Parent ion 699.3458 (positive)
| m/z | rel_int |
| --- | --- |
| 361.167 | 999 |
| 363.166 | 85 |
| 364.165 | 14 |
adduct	[2M+Na]+
formula	C16H26N4O2S
precursor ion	C32H52N8NaO4S2+
instrument	Bruker timsTOF Pro 2
collision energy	40 eV
ccs	265.5
